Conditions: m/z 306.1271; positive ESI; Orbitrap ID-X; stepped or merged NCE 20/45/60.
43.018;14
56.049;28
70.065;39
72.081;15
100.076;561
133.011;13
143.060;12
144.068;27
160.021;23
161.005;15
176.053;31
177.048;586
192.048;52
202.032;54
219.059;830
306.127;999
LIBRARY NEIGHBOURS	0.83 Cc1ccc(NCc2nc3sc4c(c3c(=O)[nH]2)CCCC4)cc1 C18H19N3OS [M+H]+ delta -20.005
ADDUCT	[M+H]+
FORMULA	C15H19N3O2S
FRAGMENTS	219.059 C11H11N2OS+, 177.048 C9H9N2S+, 100.076 C5H10NO+
DIAGNOSTIC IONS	100.076 = methylene-morpholinium
SMILES	O=c1[nH]c(CN2CCOCC2)nc2sc3c(c12)CCCC3
